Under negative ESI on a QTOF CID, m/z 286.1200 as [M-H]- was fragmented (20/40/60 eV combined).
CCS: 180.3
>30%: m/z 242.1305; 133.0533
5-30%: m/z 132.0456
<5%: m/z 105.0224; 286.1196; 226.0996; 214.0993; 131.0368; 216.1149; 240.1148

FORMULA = C15H17N3O3
RDBE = 9
GROUPS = carboxylic acid; aniline nitrogen; benzene ring; pyrazole
SMILES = Cc1cc(CN2CCOc3c(C(=O)O)cccc32)n(C)n1
